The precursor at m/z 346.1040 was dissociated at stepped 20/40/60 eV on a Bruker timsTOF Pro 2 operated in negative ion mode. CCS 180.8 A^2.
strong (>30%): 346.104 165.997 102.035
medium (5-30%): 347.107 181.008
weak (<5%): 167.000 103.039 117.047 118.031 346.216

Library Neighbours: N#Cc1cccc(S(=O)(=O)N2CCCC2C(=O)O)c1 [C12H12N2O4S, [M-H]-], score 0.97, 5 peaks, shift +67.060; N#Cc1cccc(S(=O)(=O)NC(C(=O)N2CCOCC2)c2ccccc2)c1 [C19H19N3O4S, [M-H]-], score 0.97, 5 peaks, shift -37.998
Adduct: [M-H]-
Neutral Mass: 347.1104
Formula: C17H18FN3O2S
Fragments: 181.008 C7H5N2O2S-; 165.997 C7H4NO2S-; 102.035 C7H4N-
Rdbe: 10
Groups: tertiary amine; nitrile; sulfonamide; benzene ring; aryl fluoride
Smiles: CN(C)C(CNS(=O)(=O)c1cccc(C#N)c1)c1cccc(F)c1
